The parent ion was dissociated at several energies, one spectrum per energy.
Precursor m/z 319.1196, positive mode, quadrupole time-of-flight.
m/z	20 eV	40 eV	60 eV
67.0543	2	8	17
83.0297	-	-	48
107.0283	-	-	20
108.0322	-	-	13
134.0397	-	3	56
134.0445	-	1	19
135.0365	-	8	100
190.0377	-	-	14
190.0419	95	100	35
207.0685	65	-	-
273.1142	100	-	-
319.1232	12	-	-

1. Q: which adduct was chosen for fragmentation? [M+H]+
2. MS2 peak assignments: 273.1142 C14H14FN4O+, 207.0685 C9H8FN4O+, 190.0419 C9H5FN3O+, 67.0543 C5H7+
3. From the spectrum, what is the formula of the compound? C15H15FN4O3
4. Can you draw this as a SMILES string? O=C(NC1CCC(C(=O)O)C1)c1cnn(-c2ccc(F)cc2)n1
5. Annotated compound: 3-[2-(4-fluorophenyl)-2H-1,2,3-triazole-4-amido]cyclopentane-1-carboxylic acid
